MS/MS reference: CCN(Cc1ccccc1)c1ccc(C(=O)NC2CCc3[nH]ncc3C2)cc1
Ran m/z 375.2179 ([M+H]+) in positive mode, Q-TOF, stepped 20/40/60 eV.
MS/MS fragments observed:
Intense, 30-100%: 91.055	121.077	148.076	212.144	238.123	375.219. Moderate, 5-30%: 94.066	106.065	120.081	146.060	182.097	183.104. Faint, 0-5%: 77.040	119.061	134.097	165.102	211.124	255.150.
CCS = 203.3
